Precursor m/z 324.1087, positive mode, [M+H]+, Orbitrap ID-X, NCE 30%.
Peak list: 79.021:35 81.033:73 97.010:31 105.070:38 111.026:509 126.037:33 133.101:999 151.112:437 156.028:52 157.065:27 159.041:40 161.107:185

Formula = C16H21NO2S2
Fragments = 133.101 C10H13+, 126.037 C6H8NS+, 111.026 C6H7S+, 97.010 C5H5S+
Smiles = Cc1cc(C)c(C)c(S(=O)(=O)NCCc2ccsc2)c1C
